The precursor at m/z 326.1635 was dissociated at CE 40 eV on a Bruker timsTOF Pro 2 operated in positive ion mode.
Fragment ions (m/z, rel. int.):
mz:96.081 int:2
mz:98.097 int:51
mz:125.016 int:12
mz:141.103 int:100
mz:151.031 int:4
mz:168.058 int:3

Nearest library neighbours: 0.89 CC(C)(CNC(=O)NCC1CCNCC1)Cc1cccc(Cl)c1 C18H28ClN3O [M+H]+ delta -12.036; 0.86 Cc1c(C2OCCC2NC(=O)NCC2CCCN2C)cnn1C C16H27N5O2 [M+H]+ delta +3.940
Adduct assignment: [M+H]+
Monoisotopic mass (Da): 325.1557
What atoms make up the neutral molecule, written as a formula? C16H24ClN3O2
Which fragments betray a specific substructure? 125.016 = chlorobenzyl
What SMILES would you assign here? O=C(NCC(O)Cc1cccc(Cl)c1)NCC1CCNCC1
